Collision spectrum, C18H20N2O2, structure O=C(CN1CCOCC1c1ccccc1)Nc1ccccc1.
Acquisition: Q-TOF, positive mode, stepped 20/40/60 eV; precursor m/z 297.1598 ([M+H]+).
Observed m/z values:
abundant: 176.108 [C11H14NO+] 177.104 [C10H13N2O+] 297.161 [C18H21N2O2+] | less abundant: 72.046 [C3H6NO+] 85.053 [C4H7NO+] 91.055 [C7H7+] 105.071 [C8H9+] 106.066 [C7H8N+] 130.067 [C9H8N+] 131.075 [C9H9N+] 132.082 [C9H10N+] | low abundance: 77.040 [C6H5+] 115.055 [C9H7+] 120.082 [C8H10N+] 158.097 [C11H12N+] 159.093 [C10H11N2+] 174.092 [C11H12NO+] 196.113
